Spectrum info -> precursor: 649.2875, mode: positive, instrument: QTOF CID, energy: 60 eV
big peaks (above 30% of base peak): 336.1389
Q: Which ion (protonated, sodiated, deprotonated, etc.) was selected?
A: [2M+Na]+
Q: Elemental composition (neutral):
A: C16H21F2NO3
